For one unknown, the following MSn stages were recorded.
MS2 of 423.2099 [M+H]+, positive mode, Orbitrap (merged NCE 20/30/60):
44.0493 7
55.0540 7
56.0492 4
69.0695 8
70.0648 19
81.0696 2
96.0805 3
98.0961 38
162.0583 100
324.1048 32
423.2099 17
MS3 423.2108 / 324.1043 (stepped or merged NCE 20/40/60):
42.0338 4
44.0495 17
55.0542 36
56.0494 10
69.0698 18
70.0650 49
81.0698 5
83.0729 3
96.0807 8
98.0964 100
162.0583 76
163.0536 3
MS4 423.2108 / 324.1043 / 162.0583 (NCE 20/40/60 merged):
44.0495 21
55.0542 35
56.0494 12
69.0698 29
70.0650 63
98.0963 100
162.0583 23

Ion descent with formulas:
C17H35N4O4S2+, minus C6H13N gives C11H22N3O4S2+, minus C5H10N2O2S gives C6H12NO2S+
- Anyone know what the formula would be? C17H34N4O4S2
- Deduced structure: C1CCCCN(S(=O)(=O)N2CCCN(S(=O)(=O)N3CCCCCC3)CC2)C1
